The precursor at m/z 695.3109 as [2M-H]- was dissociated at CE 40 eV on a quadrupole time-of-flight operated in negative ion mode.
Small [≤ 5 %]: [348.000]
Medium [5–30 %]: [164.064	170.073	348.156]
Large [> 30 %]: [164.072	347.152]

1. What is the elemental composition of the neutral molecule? C20H20N4O2
2. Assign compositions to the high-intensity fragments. 347.152 C20H19N4O2-; 170.073 C10H8N3-; 164.072 C9H10NO2-
3. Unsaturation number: 13
4. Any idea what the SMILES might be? C(OC)(C(=O)N1CCc2nc[nH]c2C1c1cccnc1)c1ccccc1
